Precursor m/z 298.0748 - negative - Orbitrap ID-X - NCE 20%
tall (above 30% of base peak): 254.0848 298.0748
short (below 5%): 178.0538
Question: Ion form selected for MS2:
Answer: [M-H]-
Question: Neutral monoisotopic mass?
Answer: 299.0827
Question: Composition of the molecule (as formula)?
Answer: C13H17NO5S
Question: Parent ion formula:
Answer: C13H16NO5S-
Question: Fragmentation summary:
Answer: 254.0848 C12H16NO3S-
Question: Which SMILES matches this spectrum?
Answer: O=C(O)c1ccc(S(=O)(=O)NCC2CCOCC2)cc1
